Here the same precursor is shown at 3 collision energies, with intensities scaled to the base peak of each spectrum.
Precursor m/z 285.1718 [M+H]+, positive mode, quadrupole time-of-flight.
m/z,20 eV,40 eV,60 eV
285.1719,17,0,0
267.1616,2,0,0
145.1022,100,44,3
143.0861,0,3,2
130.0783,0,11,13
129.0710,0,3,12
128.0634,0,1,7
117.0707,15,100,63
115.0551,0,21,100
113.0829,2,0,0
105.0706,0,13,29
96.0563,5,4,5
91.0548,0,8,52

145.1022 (C11H13+) dominates at low energy and 115.0551 (C9H7+) at high energy.
Determine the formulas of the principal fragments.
145.1022 C11H13+; 130.0783 C10H10+; 129.0710 C10H9+; 117.0707 C9H9+; 115.0551 C9H7+; 105.0706 C8H9+; 91.0548 C7H7+
What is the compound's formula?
C16H20N4O
Resolved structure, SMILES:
c1cccc(C2(C(=O)NC(C)c3nc[nH]n3)CCC2)c1C
Which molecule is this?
1-(2-methylphenyl)-N-[1-(1H-1,2,4-triazol-3-yl)ethyl]cyclobutane-1-carboxamide
